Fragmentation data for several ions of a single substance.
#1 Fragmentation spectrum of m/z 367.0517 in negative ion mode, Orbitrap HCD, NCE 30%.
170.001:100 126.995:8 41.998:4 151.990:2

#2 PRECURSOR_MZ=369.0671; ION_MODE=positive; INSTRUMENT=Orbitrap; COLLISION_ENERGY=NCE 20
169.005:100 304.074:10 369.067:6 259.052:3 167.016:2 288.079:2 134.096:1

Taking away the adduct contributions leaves 368.0590 from 367.0517 as [M-H]-, 368.0598 from 369.0671 as [M+H]+.
- Composition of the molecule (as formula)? C16H17ClN2O4S
- Which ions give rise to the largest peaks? from the [M+H]+ precursor, 259.052 C15H12ClO2+; 169.005 C8H6ClO2+
- Structural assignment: COc1ccc(Cl)cc1C(=O)NCCc1ccc(S(N)(=O)=O)cc1
